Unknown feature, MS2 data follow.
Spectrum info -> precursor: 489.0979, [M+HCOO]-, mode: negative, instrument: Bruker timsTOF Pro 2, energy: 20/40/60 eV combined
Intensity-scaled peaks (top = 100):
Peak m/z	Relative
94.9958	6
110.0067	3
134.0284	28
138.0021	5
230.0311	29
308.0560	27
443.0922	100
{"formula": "C19H22F2N2O4S2", "smiles": "O=C(Cc1ccc(S(=O)(=O)N2CCCC2)s1)NCCc1ccc(OC(F)F)cc1", "name": "N-{2-[4-(difluoromethoxy)phenyl]ethyl}-2-[5-(pyrrolidine-1-sulfonyl)thiophen-2-yl]acetamide"}
